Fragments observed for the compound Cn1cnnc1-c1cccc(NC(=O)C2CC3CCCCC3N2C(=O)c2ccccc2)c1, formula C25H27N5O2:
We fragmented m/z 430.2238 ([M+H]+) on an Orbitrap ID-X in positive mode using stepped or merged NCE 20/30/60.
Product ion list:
mz,intensity,formula
77.0384,2,C6H5+
95.0488,10,
105.0332,100,C7H5O+
228.1384,68,C15H18NO+
256.1334,17,C16H18NO2+
430.2243,11,C25H28N5O2+
